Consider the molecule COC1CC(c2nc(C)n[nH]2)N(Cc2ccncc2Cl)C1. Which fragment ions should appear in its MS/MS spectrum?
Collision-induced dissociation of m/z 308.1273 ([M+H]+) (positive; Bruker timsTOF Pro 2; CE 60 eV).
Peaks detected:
m/z 72.9845  0.04, 78.0345  0.02 C5H4N+, 80.0498  0.03 C5H6N+, 84.0559  0.04 C3H6N3+, 90.0341  0.17 C6H4N+, 91.0416  0.11 C6H5N+, 92.0502  0.02 C6H6N+, 99.0001  0.20, 126.0108  1.00 C6H5ClN+, 134.0709  0.03 C7H8N3+, 193.0532  0.11 C10H10ClN2+.
